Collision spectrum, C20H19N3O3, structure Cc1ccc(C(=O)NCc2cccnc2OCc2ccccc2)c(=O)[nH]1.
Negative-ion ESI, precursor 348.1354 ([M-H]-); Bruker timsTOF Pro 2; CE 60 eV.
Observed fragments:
strong (>30%): 94.030 [C5H4NO-] 107.038 [C6H5NO-] 119.025 [C6H3N2O-] 121.041 [C6H5N2O-]
medium (5-30%): 108.045 [C6H6NO-]
weak (<5%): 93.046 [C5H5N2-] 133.040 [C7H5N2O-] 228.080
Collision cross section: 188.9
